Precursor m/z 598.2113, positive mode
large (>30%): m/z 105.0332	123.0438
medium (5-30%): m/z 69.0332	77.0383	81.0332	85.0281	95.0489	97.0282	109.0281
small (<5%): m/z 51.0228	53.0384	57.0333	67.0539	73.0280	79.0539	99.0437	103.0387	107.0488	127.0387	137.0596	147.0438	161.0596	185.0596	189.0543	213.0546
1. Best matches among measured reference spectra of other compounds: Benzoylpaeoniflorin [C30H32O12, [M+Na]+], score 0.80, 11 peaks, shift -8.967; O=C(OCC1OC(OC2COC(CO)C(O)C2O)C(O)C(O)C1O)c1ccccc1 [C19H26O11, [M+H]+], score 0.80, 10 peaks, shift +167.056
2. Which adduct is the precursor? [M+NH4]+
3. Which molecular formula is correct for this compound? C27H32O14
4. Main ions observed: 123.0438 C7H7O2+, 105.0332 C7H5O+, 95.0489 C6H7O+, 85.0281 C4H5O2+, 81.0332 C5H5O+
5. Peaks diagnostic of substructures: 105.0332 = benzoyl, 77.0383 = phenyl
6. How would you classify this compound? Carbohydrates and carbohydrate conjugates
7. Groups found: ester, phenol, alcohol, glycoside, benzene ring
8. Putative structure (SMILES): O=C(OCC1OC(Oc2ccc(O)cc2COC(=O)C2(O)C(O)CCC(O)C2O)C(O)C(O)C1O)c1ccccc1
9. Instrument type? Orbitrap ID-X
10. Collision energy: NCE 60%
